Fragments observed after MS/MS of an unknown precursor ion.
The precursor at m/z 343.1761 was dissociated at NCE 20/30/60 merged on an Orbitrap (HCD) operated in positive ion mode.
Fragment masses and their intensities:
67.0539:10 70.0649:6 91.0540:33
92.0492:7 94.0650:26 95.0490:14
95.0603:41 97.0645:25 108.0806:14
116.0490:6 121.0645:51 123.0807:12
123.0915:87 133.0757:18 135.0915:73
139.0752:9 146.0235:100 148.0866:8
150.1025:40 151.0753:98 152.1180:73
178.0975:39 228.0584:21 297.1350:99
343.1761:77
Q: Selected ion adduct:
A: [M+H]+
Q: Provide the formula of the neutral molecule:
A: C18H22N4O3
Q: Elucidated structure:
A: CCOC(=O)c1ccc(NC(=O)N2CCC(c3cnn(C)c3)C2)cc1
